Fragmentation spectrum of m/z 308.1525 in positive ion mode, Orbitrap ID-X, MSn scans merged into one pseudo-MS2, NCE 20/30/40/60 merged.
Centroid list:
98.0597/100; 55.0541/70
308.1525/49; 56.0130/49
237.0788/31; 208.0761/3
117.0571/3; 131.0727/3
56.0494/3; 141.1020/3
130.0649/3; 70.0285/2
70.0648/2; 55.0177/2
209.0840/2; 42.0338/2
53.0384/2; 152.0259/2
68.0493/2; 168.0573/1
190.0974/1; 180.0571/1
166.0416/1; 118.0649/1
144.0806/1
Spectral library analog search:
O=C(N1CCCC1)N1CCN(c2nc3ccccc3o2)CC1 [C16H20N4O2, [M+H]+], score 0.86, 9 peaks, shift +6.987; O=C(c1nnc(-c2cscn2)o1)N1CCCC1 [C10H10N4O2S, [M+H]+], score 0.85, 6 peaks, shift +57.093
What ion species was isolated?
[M+H]+
What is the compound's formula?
C16H22ClN3O
Indicative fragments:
70.0648 = pyrrolinium (proline/pyrrolidine immonium)
What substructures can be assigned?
aniline nitrogen, urea, benzene ring, piperazine, pyrrolidine, aryl chloride
Give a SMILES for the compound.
Cc1ccc(Cl)cc1N1CCN(C(=O)N2CCCC2)CC1
